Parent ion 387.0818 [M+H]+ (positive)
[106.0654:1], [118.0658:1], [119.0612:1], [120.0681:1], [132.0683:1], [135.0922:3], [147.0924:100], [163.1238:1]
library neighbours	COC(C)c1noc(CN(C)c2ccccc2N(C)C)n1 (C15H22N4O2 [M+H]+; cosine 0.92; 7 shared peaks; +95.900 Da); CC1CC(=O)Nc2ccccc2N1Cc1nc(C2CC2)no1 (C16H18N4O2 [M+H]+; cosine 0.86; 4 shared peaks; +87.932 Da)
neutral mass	386.0742
formula	C18H19BrN4O
rdbe	11
smiles	CN(C)c1ccccc1N(C)Cc1nnc(-c2ccccc2Br)o1
instrument	Bruker timsTOF Pro 2
collision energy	60 eV
ccs	181.6
